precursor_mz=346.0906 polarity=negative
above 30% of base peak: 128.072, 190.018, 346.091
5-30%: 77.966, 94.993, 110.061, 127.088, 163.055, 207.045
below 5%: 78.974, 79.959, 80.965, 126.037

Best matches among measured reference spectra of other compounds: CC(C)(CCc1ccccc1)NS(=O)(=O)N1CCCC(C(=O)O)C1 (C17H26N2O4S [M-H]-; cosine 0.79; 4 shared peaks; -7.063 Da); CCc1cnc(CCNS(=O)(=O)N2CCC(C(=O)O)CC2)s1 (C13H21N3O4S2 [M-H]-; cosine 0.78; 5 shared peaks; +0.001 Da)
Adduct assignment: [M-H]-
Possible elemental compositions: C13H21N3O4S2 (+1.5 ppm), C10H17ClF3N5O3 (+1.9 ppm), C9H19ClFN5O6 (-8.4 ppm); 86 CHNOPSFCl formulas within 10 ppm
What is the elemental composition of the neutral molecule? C13H21N3O4S2
Can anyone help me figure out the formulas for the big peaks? 207.045 C6H11N2O4S-; 190.018 C6H8NO4S-; 163.055 C5H11N2O2S-; 128.072 C6H10NO2-; 126.037 C6H8NS-; 110.061 C6H8NO-; 94.993 H3N2O2S-; 77.966 NO2S-
Rings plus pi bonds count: 5
Molecular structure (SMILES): S(=O)(=O)(NCCc1ncc(CC)s1)N1CCCC(C(=O)O)C1
Instrument: Bruker timsTOF Pro 2
CE: 20/40/60 eV combined
CCS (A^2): 177.4
